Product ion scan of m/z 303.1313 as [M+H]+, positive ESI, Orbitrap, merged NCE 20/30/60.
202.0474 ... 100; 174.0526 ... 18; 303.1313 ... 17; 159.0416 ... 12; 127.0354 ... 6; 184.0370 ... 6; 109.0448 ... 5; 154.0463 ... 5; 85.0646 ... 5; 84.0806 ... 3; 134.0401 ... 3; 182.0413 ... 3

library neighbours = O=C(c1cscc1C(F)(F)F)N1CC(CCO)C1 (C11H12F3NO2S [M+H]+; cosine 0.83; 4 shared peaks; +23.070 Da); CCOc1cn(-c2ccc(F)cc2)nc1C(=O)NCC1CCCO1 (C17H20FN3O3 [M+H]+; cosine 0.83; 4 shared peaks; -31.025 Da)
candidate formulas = C14H17F3N2O2 (-0.6 ppm), C9H18ClF3N6 (+2.2 ppm), C10H24FN2O3PS (+3.6 ppm); 20 CHNOPSFCl formulas within 5 ppm
formula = C14H17F3N2O2
precursor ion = C14H18F3N2O2+
smiles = CNc1ccc(C(F)(F)F)cc1C(=O)NC1(C)CCOC1
name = 2-(methylamino)-N-(3-methyloxolan-3-yl)-5-(trifluoromethyl)benzamide
